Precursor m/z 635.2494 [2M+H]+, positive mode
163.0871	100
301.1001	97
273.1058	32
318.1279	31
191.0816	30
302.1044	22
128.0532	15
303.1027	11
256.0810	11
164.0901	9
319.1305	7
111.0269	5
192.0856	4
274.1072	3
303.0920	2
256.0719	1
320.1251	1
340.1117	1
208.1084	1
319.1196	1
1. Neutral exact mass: 317.1198
2. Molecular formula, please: C16H19N3O2S
3. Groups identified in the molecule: amide, aniline nitrogen, benzene ring, thiophene
4. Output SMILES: CC(Nc1cccc(C(N)=O)c1)C(=O)NCCc1cccs1
5. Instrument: Bruker timsTOF Pro 2
6. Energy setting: 40 eV
7. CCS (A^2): 242.4
